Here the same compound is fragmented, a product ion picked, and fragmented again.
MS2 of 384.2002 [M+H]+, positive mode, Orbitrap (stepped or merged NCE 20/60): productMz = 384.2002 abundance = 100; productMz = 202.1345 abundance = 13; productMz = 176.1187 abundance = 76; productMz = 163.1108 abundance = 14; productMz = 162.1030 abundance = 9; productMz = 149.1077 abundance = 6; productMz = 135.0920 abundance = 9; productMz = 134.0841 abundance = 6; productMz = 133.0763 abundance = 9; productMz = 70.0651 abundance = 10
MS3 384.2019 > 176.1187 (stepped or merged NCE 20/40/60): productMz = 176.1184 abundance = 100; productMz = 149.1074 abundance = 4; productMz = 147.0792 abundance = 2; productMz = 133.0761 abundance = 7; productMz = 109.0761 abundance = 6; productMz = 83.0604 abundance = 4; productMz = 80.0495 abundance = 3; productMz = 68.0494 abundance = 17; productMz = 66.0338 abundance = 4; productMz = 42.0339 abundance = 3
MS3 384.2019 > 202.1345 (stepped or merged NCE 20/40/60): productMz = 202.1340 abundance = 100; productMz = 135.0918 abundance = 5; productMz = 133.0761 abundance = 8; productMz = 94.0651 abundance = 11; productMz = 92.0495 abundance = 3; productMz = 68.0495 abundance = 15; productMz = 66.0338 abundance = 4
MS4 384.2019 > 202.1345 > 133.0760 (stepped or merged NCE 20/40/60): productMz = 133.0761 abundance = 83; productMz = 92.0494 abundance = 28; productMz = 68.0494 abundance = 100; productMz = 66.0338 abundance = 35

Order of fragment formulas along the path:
C18H25F3N5O+ -(C8H11F3N2O)-> C10H14N3+
Predicted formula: C18H24F3N5O. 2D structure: Cc1cc(N2CCN(C3CCN(CC(F)(F)F)C3=O)CC2)nc(C2CC2)n1.
